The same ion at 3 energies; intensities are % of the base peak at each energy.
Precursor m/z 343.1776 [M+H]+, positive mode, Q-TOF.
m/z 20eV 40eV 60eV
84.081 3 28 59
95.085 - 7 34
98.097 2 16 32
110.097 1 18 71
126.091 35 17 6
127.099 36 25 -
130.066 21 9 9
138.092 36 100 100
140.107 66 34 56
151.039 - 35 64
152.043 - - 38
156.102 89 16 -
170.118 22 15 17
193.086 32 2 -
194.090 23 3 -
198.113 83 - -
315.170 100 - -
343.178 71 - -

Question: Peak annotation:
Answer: 198.113 C10H16NO3+; 170.118 C9H16NO2+; 156.102 C8H14NO2+; 151.039 C8H7O3+; 140.107 C8H14NO+; 138.092 C8H12NO+; 126.091 C7H12NO+; 110.097 C7H12N+
Question: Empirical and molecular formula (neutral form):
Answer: C18H22N4O3
Question: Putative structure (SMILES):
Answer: O=C(O)CCC1CCCCN1C(=O)Cn1cc(-c2ccccc2)nn1
Question: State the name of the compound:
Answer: 3-{1-[2-(4-phenyl-1H-1,2,3-triazol-1-yl)acetyl]piperidin-2-yl}propanoic acid
